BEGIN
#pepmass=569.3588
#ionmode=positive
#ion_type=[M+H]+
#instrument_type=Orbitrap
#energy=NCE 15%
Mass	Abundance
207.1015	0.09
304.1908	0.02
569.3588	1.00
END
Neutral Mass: 568.3512
Candidate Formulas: C33H48N2O6 (+0.5 ppm), C26H45F5N6O2 (-1.6 ppm), C22H47F2N10O3P (-4.1 ppm); 91 CHNOPSFCl formulas within 5 ppm
Formula: C33H48N2O6
Smiles: COc1cc(C=CCCCN2CCCN(CCCC=Cc3cc(OC)c(OC)c(OC)c3)CC2)cc(OC)c1OC
